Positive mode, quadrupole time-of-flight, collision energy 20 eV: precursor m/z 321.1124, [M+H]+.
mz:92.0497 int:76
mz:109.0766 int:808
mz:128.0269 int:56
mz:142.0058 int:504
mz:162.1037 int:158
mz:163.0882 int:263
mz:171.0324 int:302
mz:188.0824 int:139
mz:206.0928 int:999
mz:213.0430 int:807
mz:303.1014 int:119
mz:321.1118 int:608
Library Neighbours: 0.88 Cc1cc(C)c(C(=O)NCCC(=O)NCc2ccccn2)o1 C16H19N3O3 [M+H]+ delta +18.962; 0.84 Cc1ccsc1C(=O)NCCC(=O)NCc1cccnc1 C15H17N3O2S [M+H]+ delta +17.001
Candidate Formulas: C15H17ClN4O2 (+3.5 ppm), C10H22FO8P (+4.7 ppm), C12H20F4O3S (-5.6 ppm), C18H15F3O2 (+8.5 ppm); 69 CHNOPSFCl formulas within 10 ppm
Formula: C15H17ClN4O2
Fragments: 303.1014 C15H16ClN4O+, 213.0430 C9H10ClN2O2+, 206.0928 C10H12N3O2+, 188.0824 C10H10N3O+, 171.0324 C7H8ClN2O+, 142.0058 C6H5ClNO+, 109.0766 C6H9N2+, 92.0497 C6H6N+
Smiles: Cn1cc(Cl)cc1C(=O)NCCC(=O)NCc1ccccn1
